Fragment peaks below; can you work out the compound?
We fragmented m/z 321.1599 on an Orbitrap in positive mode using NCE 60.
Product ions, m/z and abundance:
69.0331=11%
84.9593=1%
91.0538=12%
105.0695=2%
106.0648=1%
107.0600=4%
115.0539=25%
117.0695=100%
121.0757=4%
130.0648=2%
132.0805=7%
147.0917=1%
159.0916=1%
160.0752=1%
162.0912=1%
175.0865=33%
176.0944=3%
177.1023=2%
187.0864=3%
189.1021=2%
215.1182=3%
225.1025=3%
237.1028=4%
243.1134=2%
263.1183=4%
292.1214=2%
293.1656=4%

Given [M+H]+, one obtains M = 321.1599 - 1.0073 = 320.1526 Da.
Exam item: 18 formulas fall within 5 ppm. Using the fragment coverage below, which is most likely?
C20H20N2O2 +0.5 ppm, 100%
C10H18F2N8O2 +1.7 ppm, 74%
C17H21FN2O3 -3.1 ppm, 97%
C15H21ClN6 +3.1 ppm, 91%
C8H23F2N6O3P -3.5 ppm, 80%
Result: C20H20N2O2 explains the most MS/MS signal at +0.5 ppm, RDBE 12.
Product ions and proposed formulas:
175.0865 C10H11N2O+, loss of C10H10O
132.0805 C9H10N+, loss of C11H11NO2
117.0695 C9H9+, loss of C11H12N2O2
115.0539 C9H7+, loss of C11H14N2O2
107.0600 C6H7N2+, loss of C14H14O2
91.0538 C7H7+, loss of C13H14N2O2
69.0331 C4H5O+, loss of C16H16N2O
Here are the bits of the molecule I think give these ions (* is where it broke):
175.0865 *Nc1ccc(N2CCCC2=O)cc1
117.0695 *C1(c2ccccc2)CC1
115.0539 *C1(c2ccccc2)CC1
With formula C20H20N2O2, the structure that explains the spectrum is O=C1CCCN1c1ccc(NC(=O)C2(c3ccccc3)CC2)cc1.
